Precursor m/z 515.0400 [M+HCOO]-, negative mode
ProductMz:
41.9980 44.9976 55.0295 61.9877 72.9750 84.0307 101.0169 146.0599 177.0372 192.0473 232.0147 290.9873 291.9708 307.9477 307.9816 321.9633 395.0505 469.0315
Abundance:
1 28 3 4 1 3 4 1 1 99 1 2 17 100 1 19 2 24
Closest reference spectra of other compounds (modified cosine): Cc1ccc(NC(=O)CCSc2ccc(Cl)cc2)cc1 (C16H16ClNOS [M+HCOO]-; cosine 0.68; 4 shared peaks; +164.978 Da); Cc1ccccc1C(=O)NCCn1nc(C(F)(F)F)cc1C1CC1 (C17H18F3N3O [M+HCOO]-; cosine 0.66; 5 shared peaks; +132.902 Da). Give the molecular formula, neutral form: C21H19BrN4O2S. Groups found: amide, thioether, benzene ring, furan, aryl bromide. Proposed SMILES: CC(NC(=O)CSc1nnc(-c2cc3cc(Br)ccc3o2)n1C)c1ccccc1. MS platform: Orbitrap ID-X. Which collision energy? NCE 20%.
